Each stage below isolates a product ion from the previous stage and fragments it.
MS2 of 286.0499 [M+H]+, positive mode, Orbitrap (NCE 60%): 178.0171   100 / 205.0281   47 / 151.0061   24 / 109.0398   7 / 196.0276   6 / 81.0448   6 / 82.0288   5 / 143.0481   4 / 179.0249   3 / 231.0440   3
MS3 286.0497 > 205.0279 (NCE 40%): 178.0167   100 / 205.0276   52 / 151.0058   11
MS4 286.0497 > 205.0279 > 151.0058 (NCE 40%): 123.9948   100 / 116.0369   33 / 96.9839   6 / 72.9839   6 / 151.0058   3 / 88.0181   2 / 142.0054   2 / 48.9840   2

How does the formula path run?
C13H9ClN5O+ -(C4H3NO)-> C9H6ClN4+ -(C2H2N2)-> C7H4ClN2+
Q: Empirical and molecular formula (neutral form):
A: C13H8ClN5O
Q: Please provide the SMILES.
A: Nc1nc2ccc(Cl)cc2c2nc(-c3ccco3)nn12
